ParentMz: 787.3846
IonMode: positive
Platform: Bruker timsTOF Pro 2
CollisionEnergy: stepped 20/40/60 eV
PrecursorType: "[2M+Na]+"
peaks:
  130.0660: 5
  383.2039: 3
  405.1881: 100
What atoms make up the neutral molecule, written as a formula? C19H25F3N4O. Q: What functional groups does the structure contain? tertiary amine; urea; benzene ring; indole; piperidine; trifluoromethyl. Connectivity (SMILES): CCN(Cc1ccc2[nH]ccc2c1)C(=O)NC1CCN(CC(F)(F)F)CC1. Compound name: 3-ethyl-3-[(1H-indol-5-yl)methyl]-1-[1-(2,2,2-trifluoroethyl)piperidin-4-yl]urea.
